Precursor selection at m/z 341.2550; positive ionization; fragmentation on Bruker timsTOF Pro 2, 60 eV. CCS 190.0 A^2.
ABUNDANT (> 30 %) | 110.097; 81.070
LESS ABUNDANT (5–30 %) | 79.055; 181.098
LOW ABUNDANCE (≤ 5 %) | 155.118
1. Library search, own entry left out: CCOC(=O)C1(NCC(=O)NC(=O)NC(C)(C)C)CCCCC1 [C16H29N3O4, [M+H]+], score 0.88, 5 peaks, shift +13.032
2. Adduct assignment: [M+H]+
3. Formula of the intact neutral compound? C17H32N4O3
4. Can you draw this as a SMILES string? CCCNC(=O)NC(=O)CNC1(C(=O)N(CC)CC)CCCCC1
5. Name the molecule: N,N-diethyl-1-({2-oxo-2-[(propylcarbamoyl)amino]ethyl}amino)cyclohexane-1-carboxamide
